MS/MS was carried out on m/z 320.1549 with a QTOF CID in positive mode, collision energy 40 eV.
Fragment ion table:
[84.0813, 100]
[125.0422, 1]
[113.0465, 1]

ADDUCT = [M+H]+
CANDIDATE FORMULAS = C16H27Cl2NO (+2.0 ppm), C13H26N3O2PS (-2.2 ppm), C15H21N5OS (+3.0 ppm), C11H21N5O6 (-4.9 ppm); 32 CHNOPSFCl formulas within 10 ppm
FORMULA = C15H21N5OS
FRAGMENTS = 84.0813 C5H10N+
SMILES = CC(CNC(=O)c1ncn(C2CCCNC2)n1)c1ccsc1
